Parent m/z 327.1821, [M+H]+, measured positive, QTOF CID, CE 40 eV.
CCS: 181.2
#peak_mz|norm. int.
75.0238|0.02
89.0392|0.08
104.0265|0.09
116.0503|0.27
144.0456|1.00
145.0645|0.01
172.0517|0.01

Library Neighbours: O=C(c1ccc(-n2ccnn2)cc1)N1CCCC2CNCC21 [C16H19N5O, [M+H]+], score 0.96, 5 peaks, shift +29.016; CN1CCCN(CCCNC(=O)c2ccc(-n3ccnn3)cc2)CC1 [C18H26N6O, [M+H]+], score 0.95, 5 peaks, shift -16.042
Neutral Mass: 326.1743
Formula: C18H22N4O2
Smiles: O=C(c1ccc(-n2ccnn2)cc1)N1CCCC1C1CCOCC1
